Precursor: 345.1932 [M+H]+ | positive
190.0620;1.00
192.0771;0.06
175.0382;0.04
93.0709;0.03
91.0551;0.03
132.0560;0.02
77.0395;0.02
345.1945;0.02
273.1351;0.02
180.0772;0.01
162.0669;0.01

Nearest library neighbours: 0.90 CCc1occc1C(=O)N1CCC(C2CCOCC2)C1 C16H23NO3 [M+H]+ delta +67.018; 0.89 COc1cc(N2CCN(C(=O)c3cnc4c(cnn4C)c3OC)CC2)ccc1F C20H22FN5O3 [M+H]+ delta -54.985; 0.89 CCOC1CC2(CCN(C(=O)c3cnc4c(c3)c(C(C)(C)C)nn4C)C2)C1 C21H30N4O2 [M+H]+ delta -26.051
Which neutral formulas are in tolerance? C17H29ClN2O3 (-2.2 ppm), C17H32Cl2F2 (+2.9 ppm), C18H24N4O3 (+3.1 ppm), C11H29FN6OS2 (+9.0 ppm), C12H29FN4O4S (-10.0 ppm); 41 CHNOPSFCl formulas within 10 ppm
Which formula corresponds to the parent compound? C18H24N4O3
Double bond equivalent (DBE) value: 9
Structure, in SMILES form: n1cc2c(OC)c(C(=O)N3CCC4(CC(OCC)C4)C3)cnc2n1C
Which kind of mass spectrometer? Bruker timsTOF Pro 2
Collision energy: 40 eV
CCS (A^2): 187.3
